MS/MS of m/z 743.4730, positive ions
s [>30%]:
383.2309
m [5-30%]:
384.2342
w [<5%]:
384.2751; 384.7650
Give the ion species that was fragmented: [2M+Na]+
Theoretical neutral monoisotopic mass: 360.2413
What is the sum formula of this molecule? C21H32N2O3
Exercise: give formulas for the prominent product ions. 383.2309 C21H32N2NaO3+
Which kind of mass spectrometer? Bruker timsTOF Pro 2
Energy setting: 40 eV
CCS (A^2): 285.6
